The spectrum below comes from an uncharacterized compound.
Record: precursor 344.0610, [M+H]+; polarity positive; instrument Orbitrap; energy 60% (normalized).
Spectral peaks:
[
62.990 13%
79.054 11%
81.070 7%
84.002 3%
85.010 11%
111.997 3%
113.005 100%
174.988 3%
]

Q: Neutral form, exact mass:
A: 343.0548
Q: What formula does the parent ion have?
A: C14H18NO5S2+
Q: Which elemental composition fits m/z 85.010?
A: C4H5S+
Q: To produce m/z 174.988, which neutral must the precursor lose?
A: C8H11NO3
Q: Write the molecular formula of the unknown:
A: C14H17NO5S2
Q: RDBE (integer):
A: 7
Q: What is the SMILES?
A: CS(=O)(=O)c1ccc(CNC(=O)C2(C(=O)O)CC=CCC2)s1
